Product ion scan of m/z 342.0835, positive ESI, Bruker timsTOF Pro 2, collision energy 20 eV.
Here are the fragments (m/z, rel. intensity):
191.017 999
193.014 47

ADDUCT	[M+H]+
PRECURSOR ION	C15H20NO4S2+
FRAGMENTS	191.017 C10H7O2S+
FORMULA	C15H19NO4S2
SMILES	CCS(=O)(=O)CC(C)NC(=O)c1ccc(-c2ccc(C)o2)s1
